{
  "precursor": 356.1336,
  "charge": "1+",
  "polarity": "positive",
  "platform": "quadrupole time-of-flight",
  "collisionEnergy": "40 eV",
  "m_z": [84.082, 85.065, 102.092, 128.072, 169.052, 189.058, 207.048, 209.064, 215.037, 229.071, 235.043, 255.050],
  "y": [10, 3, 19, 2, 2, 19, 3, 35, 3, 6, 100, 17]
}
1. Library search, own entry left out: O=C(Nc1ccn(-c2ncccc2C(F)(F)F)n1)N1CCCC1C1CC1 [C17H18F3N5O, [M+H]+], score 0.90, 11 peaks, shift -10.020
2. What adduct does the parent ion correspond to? [M+H]+
3. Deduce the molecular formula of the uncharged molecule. C15H16F3N5O2
4. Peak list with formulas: 255.050 C10H6F3N4O+, 235.043 C10H5F2N4O+, 229.071 C9H8F3N4+, 102.092 C5H12NO+, 85.065 C5H9O+, 84.082 C5H10N+
5. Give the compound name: (2S)-2-(hydroxymethyl)-N-{1-[3-(trifluoromethyl)pyridin-2-yl]-1H-pyrazol-3-yl}pyrrolidine-1-carboxamide
6. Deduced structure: O=C(Nc1ccn(-c2ncccc2C(F)(F)F)n1)N1CCCC1CO
